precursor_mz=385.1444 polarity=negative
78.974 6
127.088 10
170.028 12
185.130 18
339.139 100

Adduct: [M+HCOO]-
Formula: C16H24N2O4S
Fragments: 339.139 C16H23N2O4S-, 185.130 C9H17N2O2-, 170.028 C7H8NO2S-, 127.088 C6H11N2O-, 78.974 HNO2S-
Groups: amide, alcohol, sulfonamide, benzene ring, piperidine
Smiles: O=C(NCCCO)C1CCN(S(=O)(=O)Cc2ccccc2)CC1
Instrument: Bruker timsTOF Pro 2
Collision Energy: 20/40/60 eV combined
Ccs: 186.6
